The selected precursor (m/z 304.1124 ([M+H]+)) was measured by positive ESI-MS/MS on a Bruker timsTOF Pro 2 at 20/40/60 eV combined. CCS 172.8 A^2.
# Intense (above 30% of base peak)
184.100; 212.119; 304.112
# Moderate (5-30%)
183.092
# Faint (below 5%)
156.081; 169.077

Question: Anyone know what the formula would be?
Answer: C15H17N3O2S
Question: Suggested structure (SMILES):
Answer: Nc1cncc(-c2cccc(CN3CCCS3(=O)=O)c2)c1
